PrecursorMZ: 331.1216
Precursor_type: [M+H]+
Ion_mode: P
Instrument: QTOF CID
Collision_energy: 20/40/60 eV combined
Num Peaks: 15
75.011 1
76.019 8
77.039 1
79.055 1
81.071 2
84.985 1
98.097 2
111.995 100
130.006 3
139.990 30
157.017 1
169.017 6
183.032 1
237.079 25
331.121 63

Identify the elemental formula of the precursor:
C18H20ClN2O2+
What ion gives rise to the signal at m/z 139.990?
C6H3ClNO+
Neutral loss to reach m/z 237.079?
C6H6O
Formula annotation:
C18H19ClN2O2
Compound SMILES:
O=C(c1ccc(Cl)cn1)N1CCC(COc2ccccc2)CC1
